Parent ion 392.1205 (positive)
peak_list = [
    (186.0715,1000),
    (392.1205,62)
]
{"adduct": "[M+H]+", "formula": "C22H15F2N3O2", "precursor_ion": "C22H16F2N3O2+", "fragments": "186.0715 C12H9FN+", "groups": "amide; benzene ring; pyridine; aryl fluoride", "smiles": "c1(=O)cc(C(=O)NC(c2cccc(F)c2)c2ccccn2)c2cc(F)ccc2[nH]1", "instrument": "Orbitrap ID-X", "collision_energy": "NCE 20"}
